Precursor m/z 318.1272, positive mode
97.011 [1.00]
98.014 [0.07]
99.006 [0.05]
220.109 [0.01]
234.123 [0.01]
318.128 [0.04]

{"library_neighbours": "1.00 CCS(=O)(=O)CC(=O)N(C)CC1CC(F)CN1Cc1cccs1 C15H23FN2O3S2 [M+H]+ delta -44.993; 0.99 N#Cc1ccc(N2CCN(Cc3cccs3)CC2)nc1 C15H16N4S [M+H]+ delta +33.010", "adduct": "[M+H]+", "formula": "C16H19N3O2S", "fragments": "97.011 C5H5S+", "smiles": "Cn1ccc(C(=O)N2CCN(Cc3cccs3)CC2)cc1=O", "instrument": "Bruker timsTOF Pro 2", "collision_energy": "20 eV", "ccs": "182.5"}
